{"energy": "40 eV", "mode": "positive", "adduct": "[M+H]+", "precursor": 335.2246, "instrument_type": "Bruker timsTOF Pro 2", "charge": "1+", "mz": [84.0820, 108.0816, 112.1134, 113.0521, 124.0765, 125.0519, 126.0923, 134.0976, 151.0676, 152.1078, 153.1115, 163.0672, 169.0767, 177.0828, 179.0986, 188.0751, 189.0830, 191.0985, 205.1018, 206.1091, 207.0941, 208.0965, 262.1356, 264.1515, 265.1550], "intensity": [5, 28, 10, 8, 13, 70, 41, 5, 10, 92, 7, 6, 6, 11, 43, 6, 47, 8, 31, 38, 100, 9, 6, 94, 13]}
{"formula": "C18H27FN4O", "groups": "amide; tertiary amine; aniline nitrogen; pyridine; piperidine; pyrrolidine; aryl fluoride", "smiles": "O=C(NCCCN1CCCC1)C1CCN(c2ncccc2F)CC1"}
